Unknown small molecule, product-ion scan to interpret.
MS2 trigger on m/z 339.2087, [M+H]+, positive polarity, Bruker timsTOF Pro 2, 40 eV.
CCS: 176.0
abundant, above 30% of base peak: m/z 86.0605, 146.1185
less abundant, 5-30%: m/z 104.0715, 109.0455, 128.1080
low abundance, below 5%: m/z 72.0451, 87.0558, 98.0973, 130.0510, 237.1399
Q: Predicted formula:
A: C18H27FN2O3
Q: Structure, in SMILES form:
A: CC(O)CC1COCCN1C(=O)NCC(C)(C)c1cccc(F)c1
